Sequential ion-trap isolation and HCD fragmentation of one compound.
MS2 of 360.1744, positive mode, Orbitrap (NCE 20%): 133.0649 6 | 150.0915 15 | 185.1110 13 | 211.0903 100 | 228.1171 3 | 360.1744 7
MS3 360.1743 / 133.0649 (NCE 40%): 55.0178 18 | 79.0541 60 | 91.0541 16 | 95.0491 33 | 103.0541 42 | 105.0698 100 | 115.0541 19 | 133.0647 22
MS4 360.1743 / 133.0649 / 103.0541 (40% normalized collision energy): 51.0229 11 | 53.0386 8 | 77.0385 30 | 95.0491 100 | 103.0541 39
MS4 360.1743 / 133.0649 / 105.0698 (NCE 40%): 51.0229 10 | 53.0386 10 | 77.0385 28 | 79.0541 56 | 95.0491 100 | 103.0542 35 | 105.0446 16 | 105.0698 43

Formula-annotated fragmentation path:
C19H26N3O2S+, minus C10H17N3OS gives C9H9O+, minus CH2O gives C8H7+
C19H26N3O2S+, minus C10H17N3OS gives C9H9O+, minus CO gives C8H9+
1. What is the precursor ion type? [M+H]+
2. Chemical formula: C19H25N3O2S
3. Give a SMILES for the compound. CC(C)(C)c1nc(CCNC(=O)NC2c3ccccc3CC2O)cs1
